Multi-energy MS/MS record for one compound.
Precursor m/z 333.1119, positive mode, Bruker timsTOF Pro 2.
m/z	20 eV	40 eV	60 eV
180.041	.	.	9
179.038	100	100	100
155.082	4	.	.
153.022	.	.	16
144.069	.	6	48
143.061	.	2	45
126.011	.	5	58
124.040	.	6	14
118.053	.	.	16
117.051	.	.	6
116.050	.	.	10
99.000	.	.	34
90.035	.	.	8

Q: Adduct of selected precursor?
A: [M+H]+
Q: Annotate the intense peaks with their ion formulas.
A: 179.038 C9H8ClN2+; 153.022 C7H6ClN2+; 144.069 C9H8N2+; 143.061 C9H7N2+; 124.040 C6H6NO2+
Q: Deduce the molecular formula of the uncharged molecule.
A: C16H17ClN4O2
Q: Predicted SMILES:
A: Clc1ccc2[nH]c(C(C)N(C)C(=O)c3nc(C)oc3C)nc2c1
